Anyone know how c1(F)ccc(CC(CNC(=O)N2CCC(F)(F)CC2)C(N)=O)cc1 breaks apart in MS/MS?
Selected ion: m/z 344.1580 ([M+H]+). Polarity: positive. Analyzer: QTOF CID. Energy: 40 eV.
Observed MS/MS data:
strong (>30%): 148.058
medium (5-30%): 135.061 163.056
weak (<5%): 85.046 109.045 122.078 128.051 177.085
Collision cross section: 179.1
